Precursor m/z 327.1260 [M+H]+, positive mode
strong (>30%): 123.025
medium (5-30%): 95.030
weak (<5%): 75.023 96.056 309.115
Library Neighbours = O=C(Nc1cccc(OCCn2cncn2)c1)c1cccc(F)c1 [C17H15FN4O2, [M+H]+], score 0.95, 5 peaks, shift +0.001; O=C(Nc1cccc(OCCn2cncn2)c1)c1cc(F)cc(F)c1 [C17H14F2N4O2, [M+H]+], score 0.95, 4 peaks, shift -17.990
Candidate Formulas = C17H15FN4O2 (+2.5 ppm), C15H20FN2O3P (-2.6 ppm), C10H23N4O4PS (+2.9 ppm), C12H24ClN2O4P (+7.7 ppm); 55 CHNOPSFCl formulas within 10 ppm
Formula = C17H15FN4O2
Fragments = 309.115 C17H14FN4O+; 123.025 C7H4FO+; 95.030 C6H4F+
Smiles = O=C(Nc1cccc(OCCn2cncn2)c1)c1ccc(F)cc1
Instrument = Bruker timsTOF Pro 2
Collision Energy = 40 eV
Ccs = 171.5
